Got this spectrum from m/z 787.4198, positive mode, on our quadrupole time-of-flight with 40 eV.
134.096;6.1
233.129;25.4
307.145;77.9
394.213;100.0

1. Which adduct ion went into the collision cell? [2M+H]+
2. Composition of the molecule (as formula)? C23H27N3O3
3. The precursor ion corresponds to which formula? C46H55N6O6+
4. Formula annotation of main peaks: 394.213 C23H28N3O3+; 307.145 C19H19N2O2+; 233.129 C13H17N2O2+; 134.096 C9H12N+
5. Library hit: 2-{[2-methyl-5-(morpholine-4-carbonyl)phenyl]amino}-1-(1,2,3,4-tetrahydroquinolin-1-yl)ethan-1-one
6. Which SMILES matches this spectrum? Cc1ccc(C(=O)N2CCOCC2)cc1NCC(=O)N1CCCc2ccccc21
